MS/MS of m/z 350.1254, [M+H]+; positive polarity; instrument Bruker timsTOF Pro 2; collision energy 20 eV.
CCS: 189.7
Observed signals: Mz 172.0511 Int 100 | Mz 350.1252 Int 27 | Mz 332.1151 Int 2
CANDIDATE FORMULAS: C18H15N5O3 (+1.8 ppm), C15H22ClF2N3S (-2.8 ppm), C13H13F2N9O (-8.6 ppm); 76 CHNOPSFCl formulas within 10 ppm
FORMULA: C18H15N5O3
PRECURSOR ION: C18H16N5O3+
FRAGMENTS: 172.0511 C9H6N3O+
NAME: N-(2-methyl-3-oxo-3,4-dihydro-2H-1,4-benzoxazin-6-yl)-2-phenyl-2H-1,2,3-triazole-4-carboxamide
SMILES: CC1Oc2ccc(NC(=O)c3cnn(-c4ccccc4)n3)cc2NC1=O
